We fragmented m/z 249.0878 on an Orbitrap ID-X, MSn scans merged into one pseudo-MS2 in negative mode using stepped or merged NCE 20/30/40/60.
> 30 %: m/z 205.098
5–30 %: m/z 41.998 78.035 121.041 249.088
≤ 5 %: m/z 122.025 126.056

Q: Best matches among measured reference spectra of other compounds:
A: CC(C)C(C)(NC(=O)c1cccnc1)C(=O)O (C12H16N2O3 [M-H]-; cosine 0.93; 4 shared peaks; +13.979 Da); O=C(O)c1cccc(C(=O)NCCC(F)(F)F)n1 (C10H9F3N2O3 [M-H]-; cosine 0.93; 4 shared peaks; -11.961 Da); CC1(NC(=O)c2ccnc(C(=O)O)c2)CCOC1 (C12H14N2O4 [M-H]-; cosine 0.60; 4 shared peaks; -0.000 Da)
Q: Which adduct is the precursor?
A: [M-H]-
Q: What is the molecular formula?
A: C12H14N2O4
Q: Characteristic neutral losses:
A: CO2 (carbon dioxide) to 205.098
Q: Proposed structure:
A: O=C(NCC1CCCO1)c1ccnc(C(=O)O)c1
Q: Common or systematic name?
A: 4-{[(oxolan-2-yl)methyl]carbamoyl}pyridine-2-carboxylic acid
